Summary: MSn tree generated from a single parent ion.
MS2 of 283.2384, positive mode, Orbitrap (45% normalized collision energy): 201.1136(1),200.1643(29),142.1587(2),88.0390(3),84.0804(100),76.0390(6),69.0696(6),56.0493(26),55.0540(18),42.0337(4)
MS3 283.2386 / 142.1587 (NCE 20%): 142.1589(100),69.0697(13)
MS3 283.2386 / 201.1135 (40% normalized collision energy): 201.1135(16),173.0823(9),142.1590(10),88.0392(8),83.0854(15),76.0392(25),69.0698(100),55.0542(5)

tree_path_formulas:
C16H31N2O2+, minus C7H11NO2 gives C9H20N+
Precursor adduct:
[M+H]+
Formula:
C16H30N2O2
What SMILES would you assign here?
CC1(C)CCC(C)(C)N(C(=O)COC2CCNCC2)C1
